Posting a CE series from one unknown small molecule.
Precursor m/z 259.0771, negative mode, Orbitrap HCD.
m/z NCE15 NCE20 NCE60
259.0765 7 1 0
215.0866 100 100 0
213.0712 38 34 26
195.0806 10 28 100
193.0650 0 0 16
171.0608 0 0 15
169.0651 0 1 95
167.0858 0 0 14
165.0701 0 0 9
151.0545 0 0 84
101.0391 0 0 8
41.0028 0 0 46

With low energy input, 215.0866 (C14H12FO-) is the prominent product ion; with high energy input, 195.0806 (C14H11O-) is.
1. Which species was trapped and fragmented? [M-H]-
2. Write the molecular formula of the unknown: C15H13FO3
3. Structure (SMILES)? CC(O)(C(=O)O)c1ccc(-c2ccccc2)c(F)c1
